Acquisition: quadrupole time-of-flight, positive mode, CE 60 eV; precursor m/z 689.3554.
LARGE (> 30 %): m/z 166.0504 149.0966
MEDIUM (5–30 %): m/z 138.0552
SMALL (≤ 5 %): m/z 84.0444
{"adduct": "[2M+H]+", "formula": "C19H24N2O4", "fragments": "166.0504 C8H8NO3+, 149.0966 C10H13O+, 138.0552 C7H8NO2+", "rdbe": "9", "smiles": "COc1c(C)cc(CN(C)C(=O)Cn2c(C)cc(O)cc2=O)cc1C"}
